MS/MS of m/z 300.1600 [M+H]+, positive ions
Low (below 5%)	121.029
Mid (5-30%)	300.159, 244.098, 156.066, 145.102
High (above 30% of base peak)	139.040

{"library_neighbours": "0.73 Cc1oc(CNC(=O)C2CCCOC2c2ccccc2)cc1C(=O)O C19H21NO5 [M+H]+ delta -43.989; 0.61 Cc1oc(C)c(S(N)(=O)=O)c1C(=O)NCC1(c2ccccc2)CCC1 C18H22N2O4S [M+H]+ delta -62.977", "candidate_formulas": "C9H23FN5O3P (+1.6 ppm), C18H21NO3 (+1.9 ppm), C10H26ClN5OS (-6.5 ppm), C11H18FN7O2 (+7.1 ppm), C15H25NO3S (-9.3 ppm); 25 CHNOPSFCl formulas within 10 ppm", "formula": "C18H21NO3", "fragments": "244.098 C14H14NO3+, 156.066 C7H10NO3+, 145.102 C11H13+, 139.040 C7H7O3+", "smiles": "Cc1oc(C(=O)NC2(c3ccccc3)CC2(C)C)cc1CO", "name": "N-(2,2-dimethyl-1-phenylcyclopropyl)-4-(hydroxymethyl)-5-methylfuran-2-carboxamide", "instrument": "Bruker timsTOF Pro 2", "collision_energy": "20 eV", "ccs": "253.2"}
